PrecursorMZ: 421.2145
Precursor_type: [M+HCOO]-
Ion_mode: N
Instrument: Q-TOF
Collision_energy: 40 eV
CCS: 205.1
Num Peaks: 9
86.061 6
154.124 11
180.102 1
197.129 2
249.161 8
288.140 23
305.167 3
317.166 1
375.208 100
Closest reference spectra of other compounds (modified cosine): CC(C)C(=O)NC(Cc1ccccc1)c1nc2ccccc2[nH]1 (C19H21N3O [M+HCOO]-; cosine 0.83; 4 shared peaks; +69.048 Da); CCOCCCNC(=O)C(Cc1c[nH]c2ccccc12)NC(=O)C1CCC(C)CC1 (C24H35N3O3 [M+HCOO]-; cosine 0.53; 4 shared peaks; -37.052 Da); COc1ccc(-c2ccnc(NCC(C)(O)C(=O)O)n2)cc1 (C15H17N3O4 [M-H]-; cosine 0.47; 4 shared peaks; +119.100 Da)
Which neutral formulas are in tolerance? C21H29FN2O3 (+0.2 ppm), C17H28N8S (+1.4 ppm), C16H30ClFN6O (+2.5 ppm), C29H28 (-7.5 ppm); 43 CHNOPSFCl formulas within 10 ppm
Which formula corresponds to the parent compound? C21H29FN2O3
Which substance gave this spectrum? N-[4-(3-fluorophenyl)oxan-4-yl]-1-(2-methylpropanoyl)piperidine-4-carboxamide
Proposed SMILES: CC(C)C(=O)N1CCC(C(=O)NC2(c3cccc(F)c3)CCOCC2)CC1
